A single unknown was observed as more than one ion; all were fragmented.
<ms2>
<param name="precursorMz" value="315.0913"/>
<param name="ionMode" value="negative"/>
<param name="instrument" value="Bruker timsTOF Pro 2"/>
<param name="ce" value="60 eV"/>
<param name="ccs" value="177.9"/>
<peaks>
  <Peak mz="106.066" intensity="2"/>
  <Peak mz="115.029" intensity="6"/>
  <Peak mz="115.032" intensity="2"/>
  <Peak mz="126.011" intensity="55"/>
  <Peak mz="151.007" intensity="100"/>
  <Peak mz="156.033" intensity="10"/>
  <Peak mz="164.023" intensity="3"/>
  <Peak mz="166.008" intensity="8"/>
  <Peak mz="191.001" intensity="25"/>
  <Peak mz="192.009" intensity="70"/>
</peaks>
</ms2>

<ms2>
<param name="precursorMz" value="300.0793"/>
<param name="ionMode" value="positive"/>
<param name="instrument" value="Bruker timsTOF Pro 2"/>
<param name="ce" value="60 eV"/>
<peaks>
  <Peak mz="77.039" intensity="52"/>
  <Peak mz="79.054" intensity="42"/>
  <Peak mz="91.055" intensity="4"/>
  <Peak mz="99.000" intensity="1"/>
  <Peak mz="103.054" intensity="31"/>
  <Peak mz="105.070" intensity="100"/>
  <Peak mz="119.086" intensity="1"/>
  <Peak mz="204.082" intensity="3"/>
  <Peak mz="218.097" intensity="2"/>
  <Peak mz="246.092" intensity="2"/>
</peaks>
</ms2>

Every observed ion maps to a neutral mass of 316.0986 from 315.0913 as [M-H]-, 316.0986 from 300.0793 as [M+H-NH3]+.
{"formula": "C17H17ClN2O2", "fragments": "from the [M-H]- precursor, 191.001 C9H4ClN2O-; 166.008 C8H5ClNO-; 156.033 C9H4N2O-; 151.007 C7H4ClN2-; 126.011 C6H5ClN-", "smiles": "c1c(Cl)ccc(NC(=O)CCc2ccc(C)cc2)c1C(N)=O", "name": "5-chloro-2-[3-(4-methylphenyl)propanamido]benzamide"}
